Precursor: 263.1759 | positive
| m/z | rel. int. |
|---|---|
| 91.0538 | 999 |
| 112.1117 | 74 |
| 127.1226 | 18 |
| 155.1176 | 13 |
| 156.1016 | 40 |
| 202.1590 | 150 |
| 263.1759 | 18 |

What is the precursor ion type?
[M+H]+
neutral_monoisotopic_mass:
262.1681
Write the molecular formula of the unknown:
C15H22N2O2
Structure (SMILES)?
CC1(C)CC(N)CN(C(=O)OCc2ccccc2)C1
Which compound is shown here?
Benzyl (S)-5-amino-3,3-dimethylpiperidine-1-carboxylate
Which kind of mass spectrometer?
Orbitrap ID-X
Collision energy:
30% (normalized)
